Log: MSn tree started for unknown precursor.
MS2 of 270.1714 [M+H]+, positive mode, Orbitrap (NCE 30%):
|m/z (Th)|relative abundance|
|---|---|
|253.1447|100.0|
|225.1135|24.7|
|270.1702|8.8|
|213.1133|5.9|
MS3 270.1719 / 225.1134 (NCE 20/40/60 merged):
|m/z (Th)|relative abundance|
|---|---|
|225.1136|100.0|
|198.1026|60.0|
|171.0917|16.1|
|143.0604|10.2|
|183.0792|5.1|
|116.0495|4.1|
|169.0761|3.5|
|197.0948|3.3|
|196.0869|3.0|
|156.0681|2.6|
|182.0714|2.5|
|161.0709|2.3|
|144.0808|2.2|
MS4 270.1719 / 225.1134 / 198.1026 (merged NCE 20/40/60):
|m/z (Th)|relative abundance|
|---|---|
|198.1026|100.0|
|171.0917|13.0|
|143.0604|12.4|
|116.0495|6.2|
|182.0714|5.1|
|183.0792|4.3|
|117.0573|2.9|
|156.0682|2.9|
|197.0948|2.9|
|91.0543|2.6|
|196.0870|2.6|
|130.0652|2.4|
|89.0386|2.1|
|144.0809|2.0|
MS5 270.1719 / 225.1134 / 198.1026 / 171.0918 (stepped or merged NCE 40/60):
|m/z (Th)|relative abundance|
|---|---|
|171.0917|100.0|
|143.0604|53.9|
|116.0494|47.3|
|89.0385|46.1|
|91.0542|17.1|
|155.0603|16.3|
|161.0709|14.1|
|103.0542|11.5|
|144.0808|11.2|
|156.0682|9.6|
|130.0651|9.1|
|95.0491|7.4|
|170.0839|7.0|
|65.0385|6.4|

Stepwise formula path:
C15H20N5+, minus C2H7N gives C13H13N4+, minus CHN gives C12H12N3+, minus CHN gives C11H11N2+
Elemental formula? C15H19N5
Elucidated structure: Cc1ccc2nc(NCCCN)c3ncc(C)n3c2c1
